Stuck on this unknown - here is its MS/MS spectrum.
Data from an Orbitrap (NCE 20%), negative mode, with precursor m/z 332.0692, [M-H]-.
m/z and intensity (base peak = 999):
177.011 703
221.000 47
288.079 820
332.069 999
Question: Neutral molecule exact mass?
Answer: 333.0768
Question: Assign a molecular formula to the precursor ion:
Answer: C17H15ClNO4-
Question: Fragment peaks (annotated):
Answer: 288.079 C16H15ClNO2-, 177.011 C10H6ClO-
Question: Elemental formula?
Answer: C17H16ClNO4
Question: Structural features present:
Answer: carboxylic acid, amide, benzene ring, piperidine, furan, aryl chloride
Question: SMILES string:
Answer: c1cccc(Cl)c1-c1ccc(C(=O)N2CCCC(C(=O)O)C2)o1
Question: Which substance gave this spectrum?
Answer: 1-[5-(2-chlorophenyl)furan-2-carbonyl]piperidine-3-carboxylic acid
